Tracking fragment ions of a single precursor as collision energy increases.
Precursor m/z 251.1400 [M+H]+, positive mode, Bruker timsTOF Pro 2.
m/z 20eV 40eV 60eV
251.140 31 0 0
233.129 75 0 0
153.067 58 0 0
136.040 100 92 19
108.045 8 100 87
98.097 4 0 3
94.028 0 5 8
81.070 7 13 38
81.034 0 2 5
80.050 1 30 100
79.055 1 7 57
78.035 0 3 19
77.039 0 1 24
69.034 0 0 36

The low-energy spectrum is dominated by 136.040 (C7H6NO2+), the high-energy spectrum by 80.050 (C5H6N+).
FRAGMENTS: 233.129 C13H17N2O2+, 153.067 C7H9N2O2+, 136.040 C7H6NO2+, 108.045 C6H6NO+, 81.070 C6H9+, 80.050 C5H6N+, 79.055 C6H7+, 78.035 C5H4N+
FORMULA: C13H18N2O3
SMILES: O=C(NC1CCCCC1O)c1ncoc1C1CC1
